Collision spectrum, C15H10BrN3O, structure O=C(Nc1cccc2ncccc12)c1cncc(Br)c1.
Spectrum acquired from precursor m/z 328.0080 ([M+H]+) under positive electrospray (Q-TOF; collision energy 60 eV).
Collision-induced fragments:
76.019 4 C5H2N+, 89.039 4, 90.047 7
91.055 4, 117.058 100, 144.068 48 C9H8N2+
146.061 12, 155.945 38 C5H3BrN+
